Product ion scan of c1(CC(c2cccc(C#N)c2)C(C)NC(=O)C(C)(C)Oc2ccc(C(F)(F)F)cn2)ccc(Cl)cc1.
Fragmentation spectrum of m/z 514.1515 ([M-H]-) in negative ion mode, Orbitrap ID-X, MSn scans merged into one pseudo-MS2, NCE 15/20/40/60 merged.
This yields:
# mz  Abundance  annotation
514.1500  5  C27H24ClF3N3O2-
476.0687  4
428.1132  7
240.0579  9
162.0170  100  C6H3F3NO-
142.0109  17  C6H2F2NO-
122.0047  3  C6HFNO-
115.0000  12
102.0347  4  C7H4N-
94.9938  6
74.0035  7  C5N-
66.9988  7
